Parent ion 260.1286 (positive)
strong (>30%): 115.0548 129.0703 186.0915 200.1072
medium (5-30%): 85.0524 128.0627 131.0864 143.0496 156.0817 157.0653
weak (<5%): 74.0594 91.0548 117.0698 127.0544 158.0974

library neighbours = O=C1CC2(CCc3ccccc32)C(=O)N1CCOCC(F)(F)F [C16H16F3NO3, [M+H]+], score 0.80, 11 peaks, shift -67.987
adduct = [M+H]+
candidate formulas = C15H17NO3 (+1.9 ppm), C12H18FNO4 (-2.6 ppm), C13H19F2NS (+2.7 ppm), C9H19F2NO5 (-7.0 ppm), C13H14FN5 (-7.7 ppm); 13 CHNOPSFCl formulas within 10 ppm
formula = C15H17NO3
smiles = O(C)CCN1C(=O)CC2(CCc3ccccc32)C1=O
instrument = Bruker timsTOF Pro 2
collision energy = 40 eV
ccs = 156.2
